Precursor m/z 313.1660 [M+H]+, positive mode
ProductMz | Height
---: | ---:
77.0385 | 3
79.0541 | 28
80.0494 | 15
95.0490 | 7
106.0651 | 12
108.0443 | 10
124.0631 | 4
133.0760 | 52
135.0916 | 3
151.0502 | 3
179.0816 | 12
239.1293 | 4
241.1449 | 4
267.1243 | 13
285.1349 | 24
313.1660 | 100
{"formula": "C17H20N4O2", "fragments": "285.1349 C15H17N4O2+; 267.1243 C15H15N4O+; 241.1449 C14H17N4+; 179.0816 C9H11N2O2+; 133.0760 C8H9N2+; 108.0443 C6H6NO+; 106.0651 C7H8N+; 80.0494 C5H6N+", "smiles": "CCOc1cc(CNC(=O)c2ncnc3c2CCCC3)ccn1", "instrument": "Orbitrap ID-X, MSn scans merged into one pseudo-MS2", "collision_energy": "NCE 20/40/45/60 merged"}
